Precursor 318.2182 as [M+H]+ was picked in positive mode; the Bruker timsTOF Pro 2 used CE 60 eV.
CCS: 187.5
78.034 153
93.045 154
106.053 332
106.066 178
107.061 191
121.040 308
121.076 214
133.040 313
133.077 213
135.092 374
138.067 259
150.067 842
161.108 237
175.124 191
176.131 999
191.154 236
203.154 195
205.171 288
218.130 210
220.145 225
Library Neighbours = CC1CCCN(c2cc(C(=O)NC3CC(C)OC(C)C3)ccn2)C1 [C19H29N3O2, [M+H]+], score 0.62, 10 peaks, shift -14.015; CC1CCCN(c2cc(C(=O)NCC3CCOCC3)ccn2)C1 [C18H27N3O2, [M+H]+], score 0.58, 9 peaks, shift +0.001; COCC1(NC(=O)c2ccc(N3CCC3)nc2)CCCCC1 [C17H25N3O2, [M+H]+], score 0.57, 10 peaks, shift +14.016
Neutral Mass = 317.2103
Formula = C18H27N3O2
Groups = amide, pyridine, piperidine
Smiles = CC1CCCN(c2cc(C(=O)NC3CCOC3(C)C)ccn2)C1
